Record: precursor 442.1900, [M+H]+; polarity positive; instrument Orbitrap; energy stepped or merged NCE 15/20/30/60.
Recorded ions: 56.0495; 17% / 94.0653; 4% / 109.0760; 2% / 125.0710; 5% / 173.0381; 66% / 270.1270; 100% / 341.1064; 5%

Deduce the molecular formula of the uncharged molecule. C22H27N5O3S. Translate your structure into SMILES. O=S(=O)(c1c(C)nn(C)c1C)N1CCC(COc2cc(-c3ccccc3)ncn2)CC1.
